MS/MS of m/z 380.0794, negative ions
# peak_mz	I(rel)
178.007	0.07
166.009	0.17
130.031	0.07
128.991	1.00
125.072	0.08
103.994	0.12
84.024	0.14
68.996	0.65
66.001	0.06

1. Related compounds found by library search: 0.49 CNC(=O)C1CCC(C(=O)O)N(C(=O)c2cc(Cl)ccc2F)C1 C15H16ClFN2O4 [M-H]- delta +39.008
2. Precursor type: [M-H]-
3. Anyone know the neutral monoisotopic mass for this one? 381.0867
4. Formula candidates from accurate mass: C15H16ClF4N3O2 (-0.1 ppm), C13H15F4N5O2S (-4.2 ppm), C10H19ClF3N5O3S (+4.6 ppm), C13H16ClN9OS (-5.3 ppm), C10H17Cl2N9O3 (+9.3 ppm); 145 CHNOPSFCl formulas within 10 ppm
5. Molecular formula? C15H16ClF4N3O2
6. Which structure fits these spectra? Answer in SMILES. O=C(CN1CCN(C(=O)c2cc(Cl)ccc2F)CC1)NCC(F)(F)F
7. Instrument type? Bruker timsTOF Pro 2
8. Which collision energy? 60 eV
9. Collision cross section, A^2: 186.7
